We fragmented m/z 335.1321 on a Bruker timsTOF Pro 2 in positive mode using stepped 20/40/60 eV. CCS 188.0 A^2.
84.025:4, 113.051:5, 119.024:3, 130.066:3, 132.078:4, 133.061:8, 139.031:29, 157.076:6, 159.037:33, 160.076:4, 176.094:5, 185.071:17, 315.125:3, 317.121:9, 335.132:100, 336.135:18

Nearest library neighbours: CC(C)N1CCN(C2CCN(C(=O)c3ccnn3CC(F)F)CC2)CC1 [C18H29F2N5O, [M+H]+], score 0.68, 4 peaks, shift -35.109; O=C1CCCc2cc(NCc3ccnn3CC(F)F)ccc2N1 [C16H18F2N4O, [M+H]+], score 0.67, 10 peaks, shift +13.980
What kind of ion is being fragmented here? [M+H]+
Which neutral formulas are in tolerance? C11H14N10O3 (-0.6 ppm), C16H16F2N4O2 (+2.1 ppm), C10H19ClN8O3 (-6.1 ppm); 67 CHNOPSFCl formulas within 10 ppm
Give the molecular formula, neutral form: C16H16F2N4O2
What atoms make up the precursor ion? C16H17F2N4O2+
What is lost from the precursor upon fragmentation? H2O (water) to 317.121
What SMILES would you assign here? O=C1CCCc2cc(NC(=O)c3ccnn3CC(F)F)ccc2N1
